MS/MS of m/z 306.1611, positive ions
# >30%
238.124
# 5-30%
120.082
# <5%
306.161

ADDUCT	[M+H]+
CANDIDATE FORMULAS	C7H22F2N7O2P (-0.8 ppm), C13H24ClF4N (+1.6 ppm), C19H19N3O (+3.3 ppm); 21 CHNOPSFCl formulas within 10 ppm
FORMULA	C19H19N3O
PRECURSOR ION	C19H20N3O+
FRAGMENTS	238.124 C16H16NO+; 120.082 C8H10N+
SMILES	c1cnn(Cc2ccc(CNC(=O)Cc3ccccc3)cc2)c1
INSTRUMENT	Bruker timsTOF Pro 2
COLLISION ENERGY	20 eV
CCS	169.1
